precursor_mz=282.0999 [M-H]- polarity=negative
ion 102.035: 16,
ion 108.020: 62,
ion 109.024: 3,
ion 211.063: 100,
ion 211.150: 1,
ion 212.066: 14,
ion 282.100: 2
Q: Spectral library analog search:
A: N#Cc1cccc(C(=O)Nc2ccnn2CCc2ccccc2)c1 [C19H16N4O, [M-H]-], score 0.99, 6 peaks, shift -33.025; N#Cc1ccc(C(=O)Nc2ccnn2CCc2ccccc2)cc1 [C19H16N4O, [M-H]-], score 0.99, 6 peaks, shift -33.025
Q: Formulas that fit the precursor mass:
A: C14H13N5O2 (+0.9 ppm), C9H14ClN9 (+3.9 ppm), C10H21NO6S (-6.3 ppm); 21 CHNOPSFCl formulas within 10 ppm
Q: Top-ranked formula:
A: C14H13N5O2
Q: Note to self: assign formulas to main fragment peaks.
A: 211.063 C11H7N4O-, 108.020 C4H2N3O-, 102.035 C7H4N-
Q: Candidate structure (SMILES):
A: N#Cc1ccc(C(=O)Nc2ccn(CCC(N)=O)n2)cc1
Q: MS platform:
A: Bruker timsTOF Pro 2
Q: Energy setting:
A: stepped 20/40/60 eV
Q: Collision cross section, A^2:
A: 168.3
